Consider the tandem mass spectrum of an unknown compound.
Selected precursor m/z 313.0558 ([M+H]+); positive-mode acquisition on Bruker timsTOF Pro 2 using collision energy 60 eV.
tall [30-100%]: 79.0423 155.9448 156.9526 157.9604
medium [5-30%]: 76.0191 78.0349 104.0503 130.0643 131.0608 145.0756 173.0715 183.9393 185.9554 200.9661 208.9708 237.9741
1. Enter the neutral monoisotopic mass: 312.0473
2. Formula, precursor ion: C13H18BrN2O2+
3. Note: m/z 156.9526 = C5H4BrN+
4. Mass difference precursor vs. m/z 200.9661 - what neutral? C7H12O
5. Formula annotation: C13H17BrN2O2
6. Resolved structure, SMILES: COC1(C(C)NC(=O)c2cncc(Br)c2)CCC1
